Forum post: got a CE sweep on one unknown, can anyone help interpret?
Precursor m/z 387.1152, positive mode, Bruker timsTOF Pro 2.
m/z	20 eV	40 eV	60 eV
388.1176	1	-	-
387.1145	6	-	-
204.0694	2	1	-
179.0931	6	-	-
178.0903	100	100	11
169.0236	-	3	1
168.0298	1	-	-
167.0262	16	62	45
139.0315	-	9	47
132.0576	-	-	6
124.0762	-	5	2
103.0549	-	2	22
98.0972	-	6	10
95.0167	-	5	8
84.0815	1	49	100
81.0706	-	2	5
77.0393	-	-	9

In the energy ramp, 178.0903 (C7H16NO2S+) starts as the base peak and 84.0815 (C5H10N+) ends as it.
Adduct: [M+H]+
Fragments: 178.0903 C7H16NO2S+; 167.0262 C9H8ClO+; 139.0315 C8H8Cl+; 103.0549 C8H7+; 98.0972 C6H12N+; 84.0815 C5H10N+
Formula: C17H23ClN2O4S
Smiles: C(NC(=O)N1CCCCC1CS(C)(=O)=O)c1cc(Cl)cc2c1OCC2
